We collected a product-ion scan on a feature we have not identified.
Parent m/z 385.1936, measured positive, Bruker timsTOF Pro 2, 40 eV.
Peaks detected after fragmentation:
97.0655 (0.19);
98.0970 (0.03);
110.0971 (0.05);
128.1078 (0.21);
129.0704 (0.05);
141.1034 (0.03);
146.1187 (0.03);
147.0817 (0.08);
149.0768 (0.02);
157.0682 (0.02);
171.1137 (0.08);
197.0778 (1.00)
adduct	[M+H]+
neutral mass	384.1861
fragments	197.0778 C11H11F2O+, 171.1137 C8H15N2O2+, 141.1034 C7H13N2O+, 129.0704 C10H9+, 128.1078 C7H14NO+, 110.0971 C7H12N+, 98.0970 C6H12N+, 97.0655 C6H9O+
formula	C19H26F2N2O4
smiles	CN(CC1(O)CCOCC1)C(=O)NC1CCCc2cc(OC(F)F)ccc21
